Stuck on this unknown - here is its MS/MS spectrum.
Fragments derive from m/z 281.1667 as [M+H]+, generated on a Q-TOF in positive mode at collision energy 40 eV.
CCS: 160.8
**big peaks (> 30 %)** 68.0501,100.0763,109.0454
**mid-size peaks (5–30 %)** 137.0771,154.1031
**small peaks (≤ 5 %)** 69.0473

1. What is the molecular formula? C15H21FN2O2
2. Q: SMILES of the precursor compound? COC1CNC(C(=O)NCCCc2cccc(F)c2)C1
3. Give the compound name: (2R,4S)-N-[3-(3-fluorophenyl)propyl]-4-methoxypyrrolidine-2-carboxamide
